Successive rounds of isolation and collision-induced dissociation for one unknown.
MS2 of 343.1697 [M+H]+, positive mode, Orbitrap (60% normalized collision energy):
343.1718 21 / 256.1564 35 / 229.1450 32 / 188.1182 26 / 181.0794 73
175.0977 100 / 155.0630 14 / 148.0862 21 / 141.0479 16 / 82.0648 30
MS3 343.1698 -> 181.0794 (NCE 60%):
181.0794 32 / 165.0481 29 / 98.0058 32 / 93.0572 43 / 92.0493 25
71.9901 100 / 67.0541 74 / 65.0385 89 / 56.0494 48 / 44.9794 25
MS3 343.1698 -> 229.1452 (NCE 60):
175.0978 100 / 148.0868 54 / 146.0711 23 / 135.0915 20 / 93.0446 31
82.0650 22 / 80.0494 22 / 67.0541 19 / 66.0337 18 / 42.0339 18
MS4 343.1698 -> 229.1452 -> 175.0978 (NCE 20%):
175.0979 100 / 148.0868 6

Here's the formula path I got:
C17H23N6S+ -(C8H10N4)-> C9H13N2S+
C17H23N6S+ -(C4H6N2S)-> C13H17N4+ -(C4H6)-> C9H11N4+
Q: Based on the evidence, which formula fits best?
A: C17H22N6S
Q: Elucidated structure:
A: CCc1nnc(C2CCN(c3cc(C)nc4cc(C)nn34)CC2)s1
Q: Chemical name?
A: 1-{2,5-dimethylpyrazolo[1,5-a]pyrimidin-7-yl}-4-(5-ethyl-1,3,4-thiadiazol-2-yl)piperidine
